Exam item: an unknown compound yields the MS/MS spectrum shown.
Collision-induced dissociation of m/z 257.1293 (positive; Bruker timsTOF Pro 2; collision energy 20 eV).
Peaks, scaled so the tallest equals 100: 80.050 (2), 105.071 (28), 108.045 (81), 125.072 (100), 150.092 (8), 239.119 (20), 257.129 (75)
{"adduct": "[M+H]+", "fragments": "239.119 C15H15N2O+, 150.092 C9H12NO+, 125.072 C6H9N2O+, 108.045 C6H6NO+, 105.071 C8H9+", "neutral_losses": "H2O (water) to 239.119", "formula": "C15H16N2O2", "smiles": "Cc1cccc(CC(=O)NCc2ncccc2O)c1"}
